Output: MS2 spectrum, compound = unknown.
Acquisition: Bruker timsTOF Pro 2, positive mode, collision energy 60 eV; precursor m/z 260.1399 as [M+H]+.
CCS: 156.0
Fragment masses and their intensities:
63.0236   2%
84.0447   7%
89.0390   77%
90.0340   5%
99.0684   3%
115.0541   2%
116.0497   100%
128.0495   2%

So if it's [M+H]+, the molecule itself is 260.1399 - 1.0073 = 259.1326 Da.
Neutral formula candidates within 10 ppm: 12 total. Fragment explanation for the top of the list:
C7H17N9S -0.5 ppm, 47%
C14H17N3O2 +2.1 ppm, 100%
C9H18ClN7 +5.4 ppm, 6%
C7H14FN9O +8.1 ppm, 100%
Tied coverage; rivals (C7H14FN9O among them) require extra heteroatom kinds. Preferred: C14H17N3O2, +2.1 ppm, RDBE 8.
Annotated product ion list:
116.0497 C8H6N+, loss of C6H12N2O2
90.0340 C6H4N+, loss of C8H14N2O2
89.0390 C7H5+, loss of C7H13N3O2
84.0447 C4H6NO+, loss of C10H12N2O
Product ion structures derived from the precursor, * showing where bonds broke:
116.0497 *Cc1ccccc1C#N
89.0390 *Cc1ccccc1*
84.0447 *C(C)C(*)C(N)=O
Hence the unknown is N#Cc1ccccc1CN1CCOC(C)C1C(N)=O, corresponding to C14H17N3O2.
